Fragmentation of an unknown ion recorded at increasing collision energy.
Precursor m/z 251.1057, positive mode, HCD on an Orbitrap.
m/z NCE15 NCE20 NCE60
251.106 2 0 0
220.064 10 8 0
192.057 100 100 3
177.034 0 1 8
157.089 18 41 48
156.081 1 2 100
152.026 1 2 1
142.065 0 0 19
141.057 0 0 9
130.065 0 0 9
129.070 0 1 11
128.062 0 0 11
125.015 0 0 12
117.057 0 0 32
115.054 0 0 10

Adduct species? [M+H]+. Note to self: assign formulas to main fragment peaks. 125.015 C7H6Cl+. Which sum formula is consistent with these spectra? C12H15ClN4. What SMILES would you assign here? CNC(C)c1cn(-c2ccc(Cl)cc2C)nn1. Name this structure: {1-[1-(4-chloro-2-methylphenyl)-1H-1,2,3-triazol-4-yl]ethyl}(methyl)amine.
